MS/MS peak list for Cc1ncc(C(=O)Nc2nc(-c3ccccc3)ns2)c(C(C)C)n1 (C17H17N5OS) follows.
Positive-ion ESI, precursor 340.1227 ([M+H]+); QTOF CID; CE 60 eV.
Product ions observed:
67.056 75;
75.002 105;
77.040 77;
94.066 656;
103.042 60;
104.050 452;
118.066 95;
121.077 82;
133.077 86;
135.092 145;
136.022 1000;
145.077 216;
146.073 68;
163.087 155;
178.044 84;
189.078 89
Ion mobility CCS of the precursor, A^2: 188.3
